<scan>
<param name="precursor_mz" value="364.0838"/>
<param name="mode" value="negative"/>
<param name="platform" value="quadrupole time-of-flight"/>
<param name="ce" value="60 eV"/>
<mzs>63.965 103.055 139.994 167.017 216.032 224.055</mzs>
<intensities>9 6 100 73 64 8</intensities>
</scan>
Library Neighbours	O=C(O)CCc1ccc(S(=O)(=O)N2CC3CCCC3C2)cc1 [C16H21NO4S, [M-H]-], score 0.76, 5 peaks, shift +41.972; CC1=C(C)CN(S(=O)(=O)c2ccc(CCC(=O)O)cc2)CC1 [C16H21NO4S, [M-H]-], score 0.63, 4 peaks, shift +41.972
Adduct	[M-H]-
Formula	C15H18F3NO4S
Precursor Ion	C15H17F3NO4S-
Rdbe	6
Groups	carboxylic acid, sulfonamide, benzene ring, piperidine, trifluoromethyl
Smiles	O=C(O)CCc1ccc(S(=O)(=O)N2CCCC(C(F)(F)F)C2)cc1
